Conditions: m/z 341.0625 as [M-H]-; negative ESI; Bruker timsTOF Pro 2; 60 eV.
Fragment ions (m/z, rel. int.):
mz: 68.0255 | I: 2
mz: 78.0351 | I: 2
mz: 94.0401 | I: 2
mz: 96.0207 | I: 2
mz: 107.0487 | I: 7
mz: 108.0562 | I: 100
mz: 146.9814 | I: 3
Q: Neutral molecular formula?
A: C14H13ClF2N4O2
Q: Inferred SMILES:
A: C1CC(c2ncn[nH]2)OC1CNC(=O)c1c(F)ccc(F)c1Cl
